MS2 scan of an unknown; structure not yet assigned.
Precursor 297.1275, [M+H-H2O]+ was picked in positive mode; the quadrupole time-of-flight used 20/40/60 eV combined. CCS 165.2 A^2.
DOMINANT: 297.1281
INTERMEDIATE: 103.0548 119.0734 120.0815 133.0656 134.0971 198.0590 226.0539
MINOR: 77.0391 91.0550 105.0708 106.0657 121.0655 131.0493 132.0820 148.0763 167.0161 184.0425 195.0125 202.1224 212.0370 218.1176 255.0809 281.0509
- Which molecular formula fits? C14H22N2O4S
- Functional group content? amide; alcohol; sulfonamide; benzene ring
- Translate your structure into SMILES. CNS(=O)(=O)c1ccc(CCC(=O)NCC(C)CO)cc1
- Compound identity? N-(3-hydroxy-2-methylpropyl)-3-[4-(methylsulfamoyl)phenyl]propanamide
